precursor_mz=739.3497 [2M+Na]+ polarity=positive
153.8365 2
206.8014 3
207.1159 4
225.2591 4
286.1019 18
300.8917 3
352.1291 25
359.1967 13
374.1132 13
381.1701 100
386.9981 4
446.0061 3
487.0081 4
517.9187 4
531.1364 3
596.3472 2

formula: C19H23FN4O2
fragments: 381.1701 C19H23FN4NaO2+
smiles: O=C(c1ccc(F)cc1)N1CCN(Cc2nc(C3CCCC3)no2)CC1
instrument: Bruker timsTOF Pro 2
collision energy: stepped 20/40/60 eV
ccs: 263.3
